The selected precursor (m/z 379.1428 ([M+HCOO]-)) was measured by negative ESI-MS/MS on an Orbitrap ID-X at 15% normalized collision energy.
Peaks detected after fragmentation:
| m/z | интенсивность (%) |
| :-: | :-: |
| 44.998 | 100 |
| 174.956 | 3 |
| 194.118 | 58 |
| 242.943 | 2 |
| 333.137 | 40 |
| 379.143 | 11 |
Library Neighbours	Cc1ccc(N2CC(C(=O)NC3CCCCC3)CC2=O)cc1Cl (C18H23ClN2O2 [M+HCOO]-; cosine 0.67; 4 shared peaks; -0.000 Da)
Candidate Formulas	C18H23ClN2O2 (-0.6 ppm), C13H20F2N4O4 (-2.0 ppm), C16H27FO2S2 (+2.8 ppm); 25 CHNOPSFCl formulas within 5 ppm
Formula	C18H23ClN2O2
Precursor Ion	C19H24ClN2O4-
Fragments	333.137 C18H22ClN2O2-; 194.118 C11H16NO2-
